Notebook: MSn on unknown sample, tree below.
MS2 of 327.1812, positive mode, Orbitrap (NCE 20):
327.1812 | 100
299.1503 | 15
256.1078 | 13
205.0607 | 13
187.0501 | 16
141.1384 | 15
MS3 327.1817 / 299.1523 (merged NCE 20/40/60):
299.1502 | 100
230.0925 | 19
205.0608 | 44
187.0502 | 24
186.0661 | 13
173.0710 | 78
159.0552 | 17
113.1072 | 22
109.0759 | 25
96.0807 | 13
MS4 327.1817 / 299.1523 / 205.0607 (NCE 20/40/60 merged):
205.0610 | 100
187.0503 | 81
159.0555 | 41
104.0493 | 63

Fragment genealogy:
C18H23N4O2+, minus C2H4 gives C16H19N4O2+
adduct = [M+H]+
formula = C18H22N4O2
smiles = Cc1ccc2c(=O)c(C(=O)N3CCC(N4CCCC4)C3)c[nH]c2n1
